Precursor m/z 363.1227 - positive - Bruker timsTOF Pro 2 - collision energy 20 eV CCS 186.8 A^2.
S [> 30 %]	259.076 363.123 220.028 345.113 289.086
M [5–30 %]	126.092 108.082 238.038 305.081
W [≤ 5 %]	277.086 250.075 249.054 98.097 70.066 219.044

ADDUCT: [M+H]+
FORMULA: C17H19ClN4O3
PRECURSOR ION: C17H20ClN4O3+
GROUPS: carboxylic acid; amide; benzene ring; aryl chloride
SMILES: Cc1nc(C(=O)N(CC(C)C(=O)O)C2CC2)nn1-c1ccc(Cl)cc1
